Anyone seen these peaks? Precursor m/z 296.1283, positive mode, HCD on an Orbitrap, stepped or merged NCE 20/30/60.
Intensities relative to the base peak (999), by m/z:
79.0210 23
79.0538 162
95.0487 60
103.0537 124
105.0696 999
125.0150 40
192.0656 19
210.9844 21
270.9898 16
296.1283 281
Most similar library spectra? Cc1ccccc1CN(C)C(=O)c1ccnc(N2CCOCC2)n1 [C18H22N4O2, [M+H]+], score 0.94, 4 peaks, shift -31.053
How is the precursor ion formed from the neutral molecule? [M+H-H2O]+
Empirical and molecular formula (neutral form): C18H19NO4
Which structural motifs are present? carboxylic acid; amide; benzene ring
SMILES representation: O=C(O)CCC(=O)Nc1cccc(OCCc2ccccc2)c1
